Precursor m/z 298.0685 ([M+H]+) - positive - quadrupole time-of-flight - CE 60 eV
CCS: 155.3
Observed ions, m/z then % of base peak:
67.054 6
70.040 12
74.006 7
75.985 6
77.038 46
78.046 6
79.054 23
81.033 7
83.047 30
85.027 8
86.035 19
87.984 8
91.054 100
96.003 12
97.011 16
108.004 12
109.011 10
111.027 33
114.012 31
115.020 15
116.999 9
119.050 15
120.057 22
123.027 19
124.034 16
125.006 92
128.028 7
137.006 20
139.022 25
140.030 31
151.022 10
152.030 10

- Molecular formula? C12H15N3O2S2
- Putative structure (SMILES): CSc1ccc(OCCn2cnnc2S(C)=O)cc1
